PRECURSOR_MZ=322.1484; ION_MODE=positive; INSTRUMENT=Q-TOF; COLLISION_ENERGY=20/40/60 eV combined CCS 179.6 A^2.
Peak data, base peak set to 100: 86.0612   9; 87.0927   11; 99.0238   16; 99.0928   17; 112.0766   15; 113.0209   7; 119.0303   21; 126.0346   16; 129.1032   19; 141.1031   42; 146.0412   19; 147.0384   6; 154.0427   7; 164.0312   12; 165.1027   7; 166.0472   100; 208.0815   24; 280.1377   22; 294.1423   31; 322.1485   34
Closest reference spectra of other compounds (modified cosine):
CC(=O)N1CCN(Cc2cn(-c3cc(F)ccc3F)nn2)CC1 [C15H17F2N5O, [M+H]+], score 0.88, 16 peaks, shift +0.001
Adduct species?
[M+H]+
Computed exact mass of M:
321.1401
Candidate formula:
C15H17F2N5O
Annotated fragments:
280.1377 C13H16F2N5+, 141.1031 C7H13N2O+, 129.1032 C6H13N2O+
Which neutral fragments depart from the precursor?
C2H2O (ketene) to 280.1377
Proposed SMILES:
CC(=O)N1CCN(Cc2cn(-c3ccc(F)c(F)c3)nn2)CC1
